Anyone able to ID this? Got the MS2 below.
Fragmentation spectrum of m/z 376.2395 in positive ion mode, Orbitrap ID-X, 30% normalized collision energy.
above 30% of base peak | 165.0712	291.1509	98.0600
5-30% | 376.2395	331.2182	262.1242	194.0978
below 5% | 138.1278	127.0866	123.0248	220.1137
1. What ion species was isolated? [M+H]+
2. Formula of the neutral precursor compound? C21H30FN3O2
3. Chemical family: Carbonyl compounds
4. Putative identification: Pipamperone
5. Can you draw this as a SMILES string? NC(=O)C1(N2CCCCC2)CCN(CCCC(=O)c2ccc(F)cc2)CC1
